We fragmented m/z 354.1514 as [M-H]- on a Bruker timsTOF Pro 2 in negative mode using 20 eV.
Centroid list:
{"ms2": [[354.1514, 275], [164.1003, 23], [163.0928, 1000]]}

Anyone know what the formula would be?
C21H22FNO3
Please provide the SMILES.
COC(=O)c1ccc(CNC(=O)C2(c3cccc(F)c3)CCCC2)cc1
